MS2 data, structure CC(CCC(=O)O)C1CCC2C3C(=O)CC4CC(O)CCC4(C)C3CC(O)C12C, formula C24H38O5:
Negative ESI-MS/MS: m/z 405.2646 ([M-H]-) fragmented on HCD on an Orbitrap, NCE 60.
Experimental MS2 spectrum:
S (over 30%): [289.217 [C19H29O2-]	405.264 [C24H37O5-]	123.081 [C8H11O-]	343.264 [C23H35O2-]	219.138 [C14H19O2-]	231.175 [C16H23O-]]
M (5 to 30%): [235.170 [C15H23O2-]	217.159 [C15H21O-]	271.206 [C19H27O-]	287.201 [C19H27O2-]	361.275 [C23H37O3-]	341.248 [C23H33O2-]	83.050 [C5H7O-]	69.034 [C4H5O-]	221.191 [C15H25O-]	233.191 [C16H25O-]]
